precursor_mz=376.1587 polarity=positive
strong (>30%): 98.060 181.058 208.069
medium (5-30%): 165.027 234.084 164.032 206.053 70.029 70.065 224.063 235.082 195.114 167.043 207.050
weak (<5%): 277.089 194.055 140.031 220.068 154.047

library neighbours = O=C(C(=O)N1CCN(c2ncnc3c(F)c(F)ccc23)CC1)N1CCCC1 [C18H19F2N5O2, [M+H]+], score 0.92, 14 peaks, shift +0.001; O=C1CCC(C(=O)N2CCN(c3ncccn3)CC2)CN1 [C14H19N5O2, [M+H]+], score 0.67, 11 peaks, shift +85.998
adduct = [M+H]+
neutral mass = 375.1507
candidate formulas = C13H22F5N5S (-0.5 ppm), C22H27Cl2N (-1.7 ppm), C18H19F2N5O2 (+2.0 ppm), C12H21F4N5O4 (-4.1 ppm), C17H21N5O5 (-7.6 ppm); 84 CHNOPSFCl formulas within 10 ppm
formula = C18H19F2N5O2
precursor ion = C18H20F2N5O2+
fragments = 234.084 C12H10F2N3+; 208.069 C10H8F2N3+; 206.053 C10H6F2N3+; 195.114 C10H15N2O2+; 165.027 C8H3F2N2+; 98.060 C5H8NO+; 70.065 C4H8N+; 70.029 C3H4NO+
smiles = C1CN(C(=O)C(=O)N2CCCC2)CCN1c1ncnc2cc(F)c(F)cc12
instrument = Bruker timsTOF Pro 2
collision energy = 60 eV
ccs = 182.1
